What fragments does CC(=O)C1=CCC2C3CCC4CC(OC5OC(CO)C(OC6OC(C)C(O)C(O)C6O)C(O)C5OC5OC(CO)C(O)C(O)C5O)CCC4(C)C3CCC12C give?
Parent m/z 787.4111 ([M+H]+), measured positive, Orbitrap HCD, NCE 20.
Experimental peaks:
strong (>30%): 85.028 [C4H5O2+] 129.054 [C6H9O3+] 147.065 [C6H11O4+] 309.118 [C12H21O9+] 317.248 [C21H33O2+]
medium (5-30%): 145.049 [C6H9O4+]
